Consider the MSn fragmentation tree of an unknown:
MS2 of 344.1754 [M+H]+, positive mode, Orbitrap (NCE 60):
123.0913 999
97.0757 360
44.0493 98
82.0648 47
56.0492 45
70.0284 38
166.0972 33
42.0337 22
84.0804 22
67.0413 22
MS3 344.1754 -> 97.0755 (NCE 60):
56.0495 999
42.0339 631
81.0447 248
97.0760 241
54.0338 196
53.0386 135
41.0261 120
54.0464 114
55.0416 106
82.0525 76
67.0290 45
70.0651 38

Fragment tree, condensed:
C14H26N5O3S+ -(C9H17N3O3S)-> C5H9N2+
1. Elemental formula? C14H25N5O3S
2. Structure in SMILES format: Cc1c(C(C)NC(=O)NC2CCN(S(C)(=O)=O)CC2)cnn1C
3. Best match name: 3-[1-(1,5-dimethyl-1H-pyrazol-4-yl)ethyl]-1-(1-methanesulfonylpiperidin-4-yl)urea
